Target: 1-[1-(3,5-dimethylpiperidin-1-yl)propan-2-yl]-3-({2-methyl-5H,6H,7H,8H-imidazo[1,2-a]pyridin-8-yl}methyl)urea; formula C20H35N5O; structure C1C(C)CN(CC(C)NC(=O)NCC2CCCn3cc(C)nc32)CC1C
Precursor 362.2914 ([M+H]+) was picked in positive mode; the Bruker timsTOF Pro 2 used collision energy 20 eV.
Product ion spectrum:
Tall (over 30%): 166.135 [C9H16N3+] / 171.186 [C10H23N2+] / 192.114 [C10H14N3O+] / 362.292 [C20H36N5O+]
Medium (5 to 30%): 197.165 [C11H21N2O+]
